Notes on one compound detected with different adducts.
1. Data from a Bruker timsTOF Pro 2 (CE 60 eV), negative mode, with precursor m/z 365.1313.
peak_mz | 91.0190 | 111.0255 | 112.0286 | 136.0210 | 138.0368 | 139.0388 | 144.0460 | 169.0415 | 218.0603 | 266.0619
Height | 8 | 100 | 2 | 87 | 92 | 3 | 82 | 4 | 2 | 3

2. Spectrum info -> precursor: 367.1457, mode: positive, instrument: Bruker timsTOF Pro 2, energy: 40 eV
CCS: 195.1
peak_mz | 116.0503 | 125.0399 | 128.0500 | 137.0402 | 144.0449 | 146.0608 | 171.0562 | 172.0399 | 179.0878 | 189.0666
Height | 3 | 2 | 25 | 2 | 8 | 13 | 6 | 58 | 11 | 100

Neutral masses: 366.1386 from 365.1313 as [M-H]-, 366.1384 from 367.1457 as [M+H]+.
{"formula": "C21H19FN2O3", "fragments": "from the [M+H]+ precursor, 179.0878 C11H12FO+; 172.0399 C10H6NO2+; 144.0449 C9H6NO+; 128.0500 C9H6N+", "smiles": "CC1(C)CC(NC(=O)c2c[nH]c(=O)c3ccccc23)c2ccc(F)cc2O1"}
